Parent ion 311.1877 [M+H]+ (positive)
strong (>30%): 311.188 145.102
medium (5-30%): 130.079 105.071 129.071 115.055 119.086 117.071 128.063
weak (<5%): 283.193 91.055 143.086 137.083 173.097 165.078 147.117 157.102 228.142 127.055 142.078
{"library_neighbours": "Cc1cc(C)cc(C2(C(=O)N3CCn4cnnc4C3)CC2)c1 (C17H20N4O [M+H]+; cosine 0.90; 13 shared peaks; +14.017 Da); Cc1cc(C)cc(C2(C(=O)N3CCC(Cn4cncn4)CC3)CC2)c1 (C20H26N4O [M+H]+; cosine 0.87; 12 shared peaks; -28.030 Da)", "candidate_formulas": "C16H27N2O2P (-1.9 ppm), C18H22N4O (+3.4 ppm), C14H28ClFN2O2 (-6.2 ppm), C16H32Cl2O (-8.4 ppm); 22 CHNOPSFCl formulas within 10 ppm", "formula": "C18H22N4O", "precursor_ion": "C18H23N4O+", "smiles": "N1(C(=O)C2(c3cc(C)cc(C)c3)CC2)CCn2nc(C)nc2C1", "name": "7-[1-(3,5-dimethylphenyl)cyclopropanecarbonyl]-2-methyl-5H,6H,7H,8H-[1,2,4]triazolo[1,5-a]pyrazine", "instrument": "Bruker timsTOF Pro 2", "collision_energy": "20/40/60 eV combined", "ccs": "171.5"}
